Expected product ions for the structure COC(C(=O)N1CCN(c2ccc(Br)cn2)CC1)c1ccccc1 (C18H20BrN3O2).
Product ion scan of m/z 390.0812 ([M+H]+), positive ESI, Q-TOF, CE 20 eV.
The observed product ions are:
Mz <- c(390.0818, 358.0555, 330.0603, 241.0109, 240.0134, 239.0051, 225.9974, 198.9864, 121.0657, 91.0543)
intensity <- c(16, 91, 100, 10, 39, 4, 5, 6, 6, 3)
CCS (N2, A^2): 177.8
